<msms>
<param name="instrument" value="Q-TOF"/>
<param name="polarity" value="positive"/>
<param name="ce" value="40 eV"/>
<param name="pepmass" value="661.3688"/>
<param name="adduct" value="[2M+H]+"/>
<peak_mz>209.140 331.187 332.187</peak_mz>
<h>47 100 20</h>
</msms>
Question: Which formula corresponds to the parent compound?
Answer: C16H22N6O2
Question: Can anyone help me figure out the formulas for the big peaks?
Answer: 331.187 C16H23N6O2+, 209.140 C10H17N4O+
Question: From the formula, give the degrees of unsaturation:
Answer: 9
Question: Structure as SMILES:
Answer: CN(C)c1nc(O)cc(C2CCN(C(=O)Cc3ccnn3C)C2)n1
